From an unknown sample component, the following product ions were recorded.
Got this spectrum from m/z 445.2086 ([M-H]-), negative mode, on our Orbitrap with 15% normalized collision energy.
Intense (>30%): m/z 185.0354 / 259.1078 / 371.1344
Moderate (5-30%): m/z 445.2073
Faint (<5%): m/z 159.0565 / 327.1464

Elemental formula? C22H30N4O6. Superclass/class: Benzenoids > Benzene and substituted derivatives > Phenylcarbamic acid esters. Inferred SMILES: CC(C)(C)OC(=O)Nc1ccc(-c2cc(C(=O)NCCCCCCC(=O)NO)no2)cc1.
